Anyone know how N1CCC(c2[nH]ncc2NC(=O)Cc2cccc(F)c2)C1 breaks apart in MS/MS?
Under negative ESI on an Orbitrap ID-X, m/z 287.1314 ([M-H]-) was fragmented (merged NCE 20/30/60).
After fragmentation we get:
81.0328	4	C3H3N3-
89.0392	3	C7H5-
109.0454	51	C7H6F-
134.0355	28	C6H4N3O-
135.0246	6
151.0981	6	C7H11N4-
177.0775	100	C8H9N4O-
287.1306	74	C15H16FN4O-
